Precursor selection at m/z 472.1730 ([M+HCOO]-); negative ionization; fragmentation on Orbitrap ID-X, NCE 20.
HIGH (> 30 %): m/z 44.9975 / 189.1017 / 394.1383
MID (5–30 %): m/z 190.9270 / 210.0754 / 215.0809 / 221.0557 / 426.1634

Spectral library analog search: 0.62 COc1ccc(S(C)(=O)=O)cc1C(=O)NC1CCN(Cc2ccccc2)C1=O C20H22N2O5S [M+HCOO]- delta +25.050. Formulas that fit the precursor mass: C15H30F5N3OS2 (-0.6 ppm), C22H25N3O6 (+1.1 ppm), C17H34ClN3O3S2 (+4.2 ppm); 74 CHNOPSFCl formulas within 5 ppm. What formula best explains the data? C22H25N3O6. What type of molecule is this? Benzenoids > Benzene and substituted derivatives > Benzoic acids and derivatives. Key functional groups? ester, methoxy, urea, benzene ring, indole. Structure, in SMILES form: COC(=O)c1cc(OC)c(OC)cc1NC(=O)NCCc1c[nH]c2ccc(OC)cc12.
